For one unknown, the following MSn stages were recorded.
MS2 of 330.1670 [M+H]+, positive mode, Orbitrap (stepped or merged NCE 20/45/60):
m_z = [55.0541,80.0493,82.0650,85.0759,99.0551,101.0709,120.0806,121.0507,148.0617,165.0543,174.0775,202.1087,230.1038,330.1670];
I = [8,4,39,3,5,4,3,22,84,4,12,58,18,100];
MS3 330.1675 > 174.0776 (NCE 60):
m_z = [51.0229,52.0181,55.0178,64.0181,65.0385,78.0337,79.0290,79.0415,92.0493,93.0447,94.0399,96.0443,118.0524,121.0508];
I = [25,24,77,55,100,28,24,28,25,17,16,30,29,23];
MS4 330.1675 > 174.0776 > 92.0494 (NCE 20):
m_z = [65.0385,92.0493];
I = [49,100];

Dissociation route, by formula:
C15H20N7O2+ -(C7H12N2O2)-> C8H8N5+ -(C2H2N4)-> C6H6N+
formula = C15H19N7O2
smiles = O=C1CN(C(=O)C2CCN(c3ccc4nncn4n3)CC2)CCN1
